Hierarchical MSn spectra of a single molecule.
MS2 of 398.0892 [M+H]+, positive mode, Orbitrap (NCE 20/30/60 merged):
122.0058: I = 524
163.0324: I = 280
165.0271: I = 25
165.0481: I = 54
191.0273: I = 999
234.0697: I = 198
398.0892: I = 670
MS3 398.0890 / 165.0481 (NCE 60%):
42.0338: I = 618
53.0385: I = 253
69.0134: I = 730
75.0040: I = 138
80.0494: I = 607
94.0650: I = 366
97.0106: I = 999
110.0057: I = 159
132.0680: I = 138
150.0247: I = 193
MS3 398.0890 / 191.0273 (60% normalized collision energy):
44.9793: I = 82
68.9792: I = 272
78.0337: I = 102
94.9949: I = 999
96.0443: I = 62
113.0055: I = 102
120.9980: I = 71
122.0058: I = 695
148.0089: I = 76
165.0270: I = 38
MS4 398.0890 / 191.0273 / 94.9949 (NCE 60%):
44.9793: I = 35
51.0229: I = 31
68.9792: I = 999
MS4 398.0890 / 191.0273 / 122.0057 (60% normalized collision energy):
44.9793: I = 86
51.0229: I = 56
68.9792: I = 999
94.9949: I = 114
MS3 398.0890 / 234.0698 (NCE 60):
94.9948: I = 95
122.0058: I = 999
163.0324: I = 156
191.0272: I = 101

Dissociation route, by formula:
C16H15F3N5O2S+, minus C8H6F3N3O2 gives C8H9N2S+
C16H15F3N5O2S+, minus C7H8F3N3O gives C9H7N2OS+
C16H15F3N5O2S+, minus C5H3F3N2O gives C11H12N3OS+
1. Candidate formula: C16H14F3N5O2S
2. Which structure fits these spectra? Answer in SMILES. c1(C(F)(F)F)ccc(=O)n(CCNC(=O)c2cc(-c3cccs3)nn2C)n1
